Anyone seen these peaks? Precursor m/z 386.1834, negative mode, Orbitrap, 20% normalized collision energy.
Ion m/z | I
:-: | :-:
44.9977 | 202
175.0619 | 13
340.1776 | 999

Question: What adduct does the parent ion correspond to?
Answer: [M+HCOO]-
Question: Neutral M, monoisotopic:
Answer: 341.1852
Question: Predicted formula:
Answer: C18H23N5O2
Question: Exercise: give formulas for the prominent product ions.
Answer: 340.1776 C18H22N5O2-
Question: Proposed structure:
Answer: c1c(C(=O)NC2CC(=O)N(C3CCCCC3)C2)ccc2c1nnn2C
Question: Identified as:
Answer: N-(1-cyclohexyl-5-oxopyrrolidin-3-yl)-1-methyl-1H-1,2,3-benzotriazole-5-carboxamide
